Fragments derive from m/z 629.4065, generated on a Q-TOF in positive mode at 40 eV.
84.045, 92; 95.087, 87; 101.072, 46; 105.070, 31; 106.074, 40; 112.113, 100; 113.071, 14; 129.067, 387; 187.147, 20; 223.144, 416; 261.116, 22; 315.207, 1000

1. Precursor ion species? [2M+H]+
2. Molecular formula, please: C19H26N2O2
3. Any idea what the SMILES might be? Cc1ccccc1C1(CNC(=O)C2CCC(=O)N2)CCCCC1
